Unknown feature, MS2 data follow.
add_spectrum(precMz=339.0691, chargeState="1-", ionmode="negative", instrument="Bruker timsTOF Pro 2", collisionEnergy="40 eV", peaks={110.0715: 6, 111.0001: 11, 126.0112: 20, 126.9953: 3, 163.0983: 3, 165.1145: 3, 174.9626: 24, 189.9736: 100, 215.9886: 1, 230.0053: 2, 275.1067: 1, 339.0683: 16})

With [M-H]- as the ion type, we get M = 339.0691 + 1.0073 = 340.0764.
Formula: C14H17ClN4O2S, +0.9 ppm, RDBE 8 (one of 110 candidates at 10 ppm).
Fragments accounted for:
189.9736 C6H5ClNO2S-, loss of C8H11N3
174.9626 C6H4ClO2S-, loss of C8H12N4
165.1145 C8H13N4-, loss of C6H3ClO2S
111.0001 C6H4Cl-, loss of C8H12N4O2S
110.0715 C5H8N3-, loss of C9H8ClNO2S
Bond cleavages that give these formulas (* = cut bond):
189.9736 *NS(=O)(=O)c1ccc(Cl)cc1
174.9626 *S(=O)(=O)c1ccc(Cl)cc1
165.1145 *NC1CCc2nc(CC)nn2C1
111.0001 *c1ccc(Cl)cc1
Assigned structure CCc1nc2n(n1)CC(NS(=O)(=O)c1ccc(Cl)cc1)CC2; molecular formula C14H17ClN4O2S.
